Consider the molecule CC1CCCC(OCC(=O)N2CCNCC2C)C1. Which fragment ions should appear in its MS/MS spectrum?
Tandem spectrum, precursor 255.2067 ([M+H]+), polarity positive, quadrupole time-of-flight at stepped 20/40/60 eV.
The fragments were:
mz,intensity
84.0811,5
97.1015,10
101.1075,18
102.0553,24
142.0874,10
159.1133,100
255.2066,4
CCS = 165.9
